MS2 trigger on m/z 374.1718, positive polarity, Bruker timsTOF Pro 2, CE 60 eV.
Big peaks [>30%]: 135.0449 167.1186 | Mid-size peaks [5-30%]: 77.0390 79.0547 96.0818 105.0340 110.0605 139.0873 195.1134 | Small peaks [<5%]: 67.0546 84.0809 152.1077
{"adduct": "[M+H]+", "neutral_mass": "373.1638", "precursor_ion": "C19H24N3O5+", "fragments": "195.1134 C10H15N2O2+; 167.1186 C9H15N2O+; 139.0873 C7H11N2O+; 135.0449 C8H7O2+; 77.0390 C6H5+", "diagnostic_ions": "135.0449 = methylenedioxybenzyl or methoxybenzoyl, 77.0390 = phenyl", "formula": "C19H23N3O5", "smiles": "O=C(Cc1ccc2c(c1)OCO2)NCCCN1C(=O)NC2(CCCC2)C1=O"}
